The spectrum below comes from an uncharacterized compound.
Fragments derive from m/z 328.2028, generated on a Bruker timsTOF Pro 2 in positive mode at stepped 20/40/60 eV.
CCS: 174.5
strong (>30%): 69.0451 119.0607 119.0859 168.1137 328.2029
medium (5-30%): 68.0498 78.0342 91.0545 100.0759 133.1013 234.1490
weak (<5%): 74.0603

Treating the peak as [M+H]+ leaves a neutral of 328.2028 - 1.0073 = 327.1955 Da.
10 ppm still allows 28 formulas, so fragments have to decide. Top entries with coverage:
C16H26FN3O3 -0.9 ppm, 100%
C19H25N3O2 +2.6 ppm, 100%
C14H26ClN7 +5.2 ppm, 77%
C12H22FN9O +7.3 ppm, 98%
C16H29N3O2S -7.7 ppm, 100%
Result: C19H25N3O2 (+2.6 ppm, RDBE 9). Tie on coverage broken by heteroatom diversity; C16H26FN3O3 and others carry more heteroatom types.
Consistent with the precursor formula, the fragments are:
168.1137 C8H14N3O+, loss of C11H12O
119.0859 C9H11+, loss of C10H15N3O2
119.0607 C7H7N2+, loss of C12H19NO2
100.0759 C5H10NO+, loss of C14H16N2O
91.0545 C7H7+, loss of C12H19N3O2; benzyl/tropylium
69.0451 C3H5N2+, loss of C16H21NO2
68.0498 C4H6N+, loss of C15H20N2O2
Suggested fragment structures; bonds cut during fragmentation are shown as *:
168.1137 *N1CC(OC)CC1c1ncc[nH]1
119.0859 *Cc1ccc(C)cc1C
100.0759 *C1CC(OC)CN1*
69.0451 *c1ncc[nH]1
Best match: COC1CC(c2ncc[nH]2)N(C(=O)CCc2ccc(C)cc2C)C1 [C19H25N3O2]
